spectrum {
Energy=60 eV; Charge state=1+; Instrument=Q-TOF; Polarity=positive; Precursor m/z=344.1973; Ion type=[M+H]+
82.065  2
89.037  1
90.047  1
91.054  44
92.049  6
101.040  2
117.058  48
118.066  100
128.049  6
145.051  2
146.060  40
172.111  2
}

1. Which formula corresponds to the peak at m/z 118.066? C8H8N+
2. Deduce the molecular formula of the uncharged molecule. C19H25N3O3
3. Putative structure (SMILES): C1(NC(=O)C2CC2c2cccnc2)CC(N(CC(=O)O)CC2CC2)C1
4. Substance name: 2-[(cyclopropylmethyl)({3-[2-(pyridin-3-yl)cyclopropaneamido]cyclobutyl})amino]acetic acid
